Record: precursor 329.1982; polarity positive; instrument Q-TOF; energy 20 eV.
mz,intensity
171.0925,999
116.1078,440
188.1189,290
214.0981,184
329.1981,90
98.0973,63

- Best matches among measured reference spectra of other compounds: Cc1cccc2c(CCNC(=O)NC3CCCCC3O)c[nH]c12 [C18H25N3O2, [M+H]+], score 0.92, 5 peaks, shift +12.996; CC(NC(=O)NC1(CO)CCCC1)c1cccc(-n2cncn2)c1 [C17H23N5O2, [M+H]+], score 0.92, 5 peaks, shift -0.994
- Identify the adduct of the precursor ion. [M+H]+
- Which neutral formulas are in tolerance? C12H30Cl2N6 (+0.1 ppm), C18H24N4O2 (+3.0 ppm), C15H28N4O2S (-7.2 ppm), C11H29FN6S2 (+9.2 ppm); 28 CHNOPSFCl formulas within 10 ppm
- Composition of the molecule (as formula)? C18H24N4O2
- Annotate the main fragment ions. 188.1189 C11H14N3+; 171.0925 C11H11N2+; 116.1078 C6H14NO+
- Give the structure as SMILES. CC(NC(=O)NC1CCCCC1O)c1ccccc1-n1cccn1
- Substance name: 3-(2-hydroxycyclohexyl)-1-{1-[2-(1H-pyrazol-1-yl)phenyl]ethyl}urea
